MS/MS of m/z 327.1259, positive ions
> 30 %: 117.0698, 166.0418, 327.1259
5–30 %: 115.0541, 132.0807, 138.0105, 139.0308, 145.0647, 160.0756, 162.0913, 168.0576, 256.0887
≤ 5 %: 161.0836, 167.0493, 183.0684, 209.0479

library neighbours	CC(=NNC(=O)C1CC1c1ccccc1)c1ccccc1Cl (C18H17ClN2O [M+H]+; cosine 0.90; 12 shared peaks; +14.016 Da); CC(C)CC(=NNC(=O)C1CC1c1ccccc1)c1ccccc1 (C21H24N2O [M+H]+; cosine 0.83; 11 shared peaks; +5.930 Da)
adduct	[M+H]+
neutral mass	326.1186
candidate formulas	C19H19ClN2O (+0.1 ppm), C14H24F2O2S2 (+0.1 ppm), C16H22O5S (-0.5 ppm), C10H20F5N2O2P (+1.1 ppm); 29 CHNOPSFCl formulas within 5 ppm
formula	C19H19ClN2O
fragments	166.0418 C9H9ClN+, 162.0913 C10H12NO+, 160.0756 C10H10NO+, 145.0647 C10H9O+, 138.0105 C7H5ClN+, 132.0807 C9H10N+, 117.0698 C9H9+, 115.0541 C9H7+
groups	amide, benzene ring, aryl chloride
smiles	C1C(C(=O)NN=C(CC)c2cccc(Cl)c2)C1c1ccccc1
instrument	Orbitrap ID-X
collision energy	NCE 20%
